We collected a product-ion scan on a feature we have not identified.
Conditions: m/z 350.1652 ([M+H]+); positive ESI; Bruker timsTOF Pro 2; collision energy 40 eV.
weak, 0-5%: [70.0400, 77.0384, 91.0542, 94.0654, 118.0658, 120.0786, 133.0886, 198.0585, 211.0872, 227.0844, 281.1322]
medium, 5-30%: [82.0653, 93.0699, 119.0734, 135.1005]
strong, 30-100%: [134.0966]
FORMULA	C16H23N5O2S
GROUPS	aniline nitrogen, sulfonamide, benzene ring, piperidine
SMILES	Cc1ccc(S(=O)(=O)N2CCC(n3cncn3)CC2)cc1N(C)C
